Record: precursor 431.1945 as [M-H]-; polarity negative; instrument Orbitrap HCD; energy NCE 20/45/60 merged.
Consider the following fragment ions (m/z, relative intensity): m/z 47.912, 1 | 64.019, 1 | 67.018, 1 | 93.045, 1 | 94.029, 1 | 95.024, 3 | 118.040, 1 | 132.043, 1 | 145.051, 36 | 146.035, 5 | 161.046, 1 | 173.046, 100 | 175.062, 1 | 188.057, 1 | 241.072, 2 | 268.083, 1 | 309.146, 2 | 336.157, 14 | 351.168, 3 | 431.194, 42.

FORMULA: C22H24N8O2
GROUPS: amide, pyridine, piperazine, furan
SMILES: O=C(CCc1nnc2ccc(NCc3ccco3)nn12)N1CCN(c2ccccn2)CC1
